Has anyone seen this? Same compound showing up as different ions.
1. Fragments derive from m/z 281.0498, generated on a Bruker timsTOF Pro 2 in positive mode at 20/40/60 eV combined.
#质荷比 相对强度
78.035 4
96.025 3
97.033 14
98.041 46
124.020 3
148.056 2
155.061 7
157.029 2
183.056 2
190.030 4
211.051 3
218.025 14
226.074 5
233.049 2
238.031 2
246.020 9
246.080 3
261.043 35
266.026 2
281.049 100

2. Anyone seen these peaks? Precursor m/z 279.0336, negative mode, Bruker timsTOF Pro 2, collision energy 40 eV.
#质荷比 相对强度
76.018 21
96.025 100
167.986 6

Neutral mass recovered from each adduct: 280.0425 from 281.0498 as [M+H]+; 280.0409 from 279.0336 as [M-H]-.
1. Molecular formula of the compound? C13H10ClFN2O2
2. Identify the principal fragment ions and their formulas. from the [M+H]+ precursor, 261.043 C13H10ClN2O2+; 246.020 C12H7ClN2O2+; 226.074 C13H10N2O2+; 98.041 C5H5FN+; 97.033 C5H4FN+
3. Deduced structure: COc1cc(NC(=O)c2ccncc2F)ccc1Cl
